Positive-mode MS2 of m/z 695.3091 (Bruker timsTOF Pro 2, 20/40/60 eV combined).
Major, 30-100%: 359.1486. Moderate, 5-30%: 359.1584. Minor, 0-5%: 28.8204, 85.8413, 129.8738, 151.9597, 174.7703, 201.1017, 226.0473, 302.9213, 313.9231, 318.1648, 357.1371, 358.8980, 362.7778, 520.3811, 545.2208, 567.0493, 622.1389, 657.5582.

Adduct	[2M+Na]+
Formula	C19H20N4O2
Fragments	359.1486 C19H20N4NaO2+
Rdbe	12
Smiles	Cn1ncc2c(O)c(C(=O)N(CC3CCC3)c3ccccc3)cnc21
Name	N-(cyclobutylmethyl)-4-hydroxy-1-methyl-N-phenyl-1H-pyrazolo[3,4-b]pyridine-5-carboxamide
